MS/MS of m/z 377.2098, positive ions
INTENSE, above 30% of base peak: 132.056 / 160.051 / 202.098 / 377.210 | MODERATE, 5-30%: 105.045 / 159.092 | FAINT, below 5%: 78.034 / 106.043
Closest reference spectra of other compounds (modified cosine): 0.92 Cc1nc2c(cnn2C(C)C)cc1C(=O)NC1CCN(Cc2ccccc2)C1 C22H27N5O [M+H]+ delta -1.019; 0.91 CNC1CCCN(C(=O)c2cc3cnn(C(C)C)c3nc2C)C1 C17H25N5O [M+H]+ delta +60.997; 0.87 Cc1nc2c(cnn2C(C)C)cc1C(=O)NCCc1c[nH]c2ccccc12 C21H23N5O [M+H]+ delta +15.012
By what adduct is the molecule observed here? [M+H]+
What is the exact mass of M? 376.2012
Which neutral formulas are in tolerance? C21H24N6O (+3.6 ppm), C15H31F3N2O3S (+4.7 ppm), C20H34ClFOS (+5.9 ppm), C10H26F2N8O5 (+8.2 ppm); 59 CHNOPSFCl formulas within 10 ppm
What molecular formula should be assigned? C21H24N6O
Note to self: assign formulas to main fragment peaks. 202.098 C11H12N3O+; 160.051 C8H6N3O+; 159.092 C10H11N2+; 132.056 C7H6N3+
Structure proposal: Cc1nc2c(cnn2C(C)C)cc1C(=O)NCCCc1nc2ccccc2[nH]1
MS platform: Bruker timsTOF Pro 2
Collision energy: 20/40/60 eV combined
Collision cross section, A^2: 204.0
